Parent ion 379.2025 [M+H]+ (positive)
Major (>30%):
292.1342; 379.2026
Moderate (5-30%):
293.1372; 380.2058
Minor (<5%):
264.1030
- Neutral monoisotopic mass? 378.1943
- Formula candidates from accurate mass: C23H26N2O3 (+2.3 ppm), C23H26F4 (-4.9 ppm), C19H32ClFO4 (-5.5 ppm), C11H23F5N8O (+9.8 ppm); 62 CHNOPSFCl formulas within 10 ppm
- Which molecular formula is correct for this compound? C23H26N2O3
- What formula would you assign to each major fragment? 292.1342 C19H18NO2+
- Translate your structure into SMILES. Cc1ccc(C(=O)N2CCOCC2)cc1NC(=O)C1(c2ccccc2)CCC1
- Which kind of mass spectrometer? Bruker timsTOF Pro 2
- Collision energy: 20 eV
- Collision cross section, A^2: 196.7
